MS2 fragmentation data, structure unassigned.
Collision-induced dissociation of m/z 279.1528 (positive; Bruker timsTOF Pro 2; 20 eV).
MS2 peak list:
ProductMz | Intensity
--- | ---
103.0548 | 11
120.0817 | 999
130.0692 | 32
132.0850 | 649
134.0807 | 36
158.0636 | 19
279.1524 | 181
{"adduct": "[M+H]+", "formula": "C15H22N2OS", "smiles": "CCC1CN(C(=O)C(N)Cc2ccccc2)CCS1", "name": "(2S)-2-amino-1-(2-ethylthiomorpholin-4-yl)-3-phenylpropan-1-one"}
